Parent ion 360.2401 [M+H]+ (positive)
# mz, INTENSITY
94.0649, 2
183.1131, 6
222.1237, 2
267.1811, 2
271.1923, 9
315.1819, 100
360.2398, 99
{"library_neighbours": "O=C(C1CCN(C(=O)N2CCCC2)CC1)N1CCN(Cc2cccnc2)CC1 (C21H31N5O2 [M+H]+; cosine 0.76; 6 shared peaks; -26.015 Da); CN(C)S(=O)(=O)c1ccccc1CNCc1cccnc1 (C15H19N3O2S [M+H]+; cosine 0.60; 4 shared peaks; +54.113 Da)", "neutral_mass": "359.2321", "formula": "C19H29N5O2", "smiles": "CN(C)C(=O)N1CCC(C(=O)N2CCN(Cc3cccnc3)CC2)CC1", "instrument": "Bruker timsTOF Pro 2", "collision_energy": "20 eV", "ccs": "180.4"}
